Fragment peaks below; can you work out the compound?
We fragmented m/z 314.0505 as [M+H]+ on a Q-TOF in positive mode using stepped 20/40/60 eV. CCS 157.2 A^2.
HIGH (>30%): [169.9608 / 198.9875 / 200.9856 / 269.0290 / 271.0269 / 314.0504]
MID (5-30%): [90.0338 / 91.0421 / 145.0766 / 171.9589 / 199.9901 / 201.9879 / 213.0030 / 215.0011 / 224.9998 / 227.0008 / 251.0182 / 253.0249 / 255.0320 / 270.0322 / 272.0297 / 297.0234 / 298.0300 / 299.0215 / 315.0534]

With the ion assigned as [M+H]+, the free molecule has mass 314.0505 - 1.0073 = 313.0432.
Elemental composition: C12H16BrN3O2, +2.0 ppm, RDBE 6.
Observed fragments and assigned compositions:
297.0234 C12H14BrN2O2+, loss of ammonia (H3N)
269.0290 C11H14BrN2O+, loss of formamide (or NH3 + CO) (CH3NO)
251.0182 C11H12BrN2+, loss of CH5NO2
198.9875 C7H8BrN2+, loss of C5H9NO2
169.9608 C6H5BrN+, loss of C6H12N2O2
91.0421 C6H5N+, loss of C6H12BrN2O2
90.0338 C6H4N+, loss of C6H13BrN2O2
This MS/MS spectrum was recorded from Cc1cc(Br)cnc1N1CCCC(O)(C(N)=O)C1, which has the formula C12H16BrN3O2.
Can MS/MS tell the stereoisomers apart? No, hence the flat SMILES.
